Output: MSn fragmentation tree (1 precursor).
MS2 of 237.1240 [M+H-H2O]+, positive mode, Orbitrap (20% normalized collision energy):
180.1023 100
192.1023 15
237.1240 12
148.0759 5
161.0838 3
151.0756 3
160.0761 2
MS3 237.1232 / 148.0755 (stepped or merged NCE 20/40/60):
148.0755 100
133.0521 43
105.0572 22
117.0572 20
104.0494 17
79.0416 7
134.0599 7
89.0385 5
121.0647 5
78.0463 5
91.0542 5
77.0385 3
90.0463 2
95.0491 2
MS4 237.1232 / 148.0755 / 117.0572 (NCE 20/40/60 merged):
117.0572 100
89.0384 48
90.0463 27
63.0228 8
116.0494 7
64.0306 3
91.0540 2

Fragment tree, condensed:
C12H17N2O3+, minus C3H7NO2 gives C9H10NO+, minus CH3O gives C8H7N+
Based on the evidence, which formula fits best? C12H18N2O4. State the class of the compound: Benzene and substituted derivatives / Methoxybenzenes. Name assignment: midodrine. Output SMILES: COc1ccc(OC)c(C(O)CNC(=O)CN)c1.
